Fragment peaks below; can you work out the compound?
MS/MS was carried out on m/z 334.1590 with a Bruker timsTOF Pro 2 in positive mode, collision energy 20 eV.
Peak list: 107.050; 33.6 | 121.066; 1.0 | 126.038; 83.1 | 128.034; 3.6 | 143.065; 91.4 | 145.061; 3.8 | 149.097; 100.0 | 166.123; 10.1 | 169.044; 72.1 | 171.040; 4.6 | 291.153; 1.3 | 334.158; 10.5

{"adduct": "[M+H]+", "precursor_ion": "C17H24N3O2S+", "fragments": "169.044 C7H9N2OS+, 149.097 C10H13O+, 143.065 C6H11N2S+, 126.038 C6H8NS+, 107.050 C7H7O+", "formula": "C17H23N3O2S", "groups": "urea; benzene ring; thiazole", "name": "3-[(4,5-dimethyl-1,3-thiazol-2-yl)methyl]-1-{[2-(propan-2-yloxy)phenyl]methyl}urea", "smiles": "Cc1nc(CNC(=O)NCc2ccccc2OC(C)C)sc1C"}
